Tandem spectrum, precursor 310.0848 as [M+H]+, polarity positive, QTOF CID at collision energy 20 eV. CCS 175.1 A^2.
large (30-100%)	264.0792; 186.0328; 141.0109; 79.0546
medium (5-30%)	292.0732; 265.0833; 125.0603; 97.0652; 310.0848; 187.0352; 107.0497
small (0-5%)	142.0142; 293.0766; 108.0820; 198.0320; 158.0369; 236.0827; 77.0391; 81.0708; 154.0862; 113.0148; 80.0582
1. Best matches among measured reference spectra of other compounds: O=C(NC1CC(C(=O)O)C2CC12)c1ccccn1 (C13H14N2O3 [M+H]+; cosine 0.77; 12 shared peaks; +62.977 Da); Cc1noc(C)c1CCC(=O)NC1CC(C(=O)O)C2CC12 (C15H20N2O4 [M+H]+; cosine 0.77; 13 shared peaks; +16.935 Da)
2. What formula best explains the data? C15H16ClNO4
3. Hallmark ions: 77.0391 = phenyl
4. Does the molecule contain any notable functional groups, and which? carboxylic acid, amide, benzene ring, aryl chloride
5. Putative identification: rac-(1R,2R,4S,5S)-4-[2-(4-chlorophenoxy)acetamido]bicyclo[3.1.0]hexane-2-carboxylic acid
6. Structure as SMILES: C1C2C(NC(=O)COc3ccc(Cl)cc3)CC(C(=O)O)C12
